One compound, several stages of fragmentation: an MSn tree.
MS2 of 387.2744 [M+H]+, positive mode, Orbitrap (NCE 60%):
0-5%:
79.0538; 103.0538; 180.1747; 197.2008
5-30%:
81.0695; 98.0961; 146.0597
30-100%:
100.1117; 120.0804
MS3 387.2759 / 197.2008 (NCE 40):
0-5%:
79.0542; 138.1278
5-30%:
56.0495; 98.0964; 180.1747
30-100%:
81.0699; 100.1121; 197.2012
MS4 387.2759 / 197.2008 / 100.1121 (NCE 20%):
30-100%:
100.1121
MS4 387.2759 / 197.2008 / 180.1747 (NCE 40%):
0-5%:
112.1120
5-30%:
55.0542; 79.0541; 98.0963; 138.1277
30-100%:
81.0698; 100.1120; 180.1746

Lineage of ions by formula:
C22H35N4O2+, minus C10H10N2O2 gives C12H25N2+, minus C6H11N gives C6H14N+
C22H35N4O2+, minus C10H10N2O2 gives C12H25N2+, minus H3N gives C12H22N+
Anyone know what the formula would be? C22H34N4O2. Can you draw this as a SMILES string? CC1CCN(C2CCC(NC(=O)C(Cc3ccccc3)NC(N)=O)CC2)CC1.
